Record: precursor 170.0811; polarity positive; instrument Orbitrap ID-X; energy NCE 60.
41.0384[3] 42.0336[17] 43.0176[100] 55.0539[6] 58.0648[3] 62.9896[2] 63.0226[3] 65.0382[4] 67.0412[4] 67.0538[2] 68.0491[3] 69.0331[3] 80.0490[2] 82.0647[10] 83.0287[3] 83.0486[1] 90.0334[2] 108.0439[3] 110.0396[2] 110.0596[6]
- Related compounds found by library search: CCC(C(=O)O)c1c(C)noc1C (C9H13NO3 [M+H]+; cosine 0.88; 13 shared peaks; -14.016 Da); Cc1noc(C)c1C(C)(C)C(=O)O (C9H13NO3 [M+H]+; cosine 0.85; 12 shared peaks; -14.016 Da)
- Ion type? [M+H]+
- what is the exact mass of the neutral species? 169.0739
- Formula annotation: C8H11NO3
- formula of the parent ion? C8H12NO3+
- Major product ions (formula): 110.0596 C6H8NO+, 82.0647 C5H8N+, 68.0491 C4H6N+, 67.0412 C4H5N+, 43.0176 C2H3O+
- What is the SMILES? Cc1noc(C)c1C(C)C(=O)O
